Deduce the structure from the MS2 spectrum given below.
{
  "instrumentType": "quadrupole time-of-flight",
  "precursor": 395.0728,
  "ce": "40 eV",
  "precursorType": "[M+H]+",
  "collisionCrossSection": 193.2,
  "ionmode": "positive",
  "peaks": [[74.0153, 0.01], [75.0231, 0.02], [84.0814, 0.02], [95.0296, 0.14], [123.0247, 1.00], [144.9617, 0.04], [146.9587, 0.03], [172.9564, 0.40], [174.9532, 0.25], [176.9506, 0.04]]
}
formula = C19H17Cl2FN2O2
smiles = O=C(NC1CCN(C(=O)c2ccc(Cl)c(Cl)c2)CC1)c1ccc(F)cc1
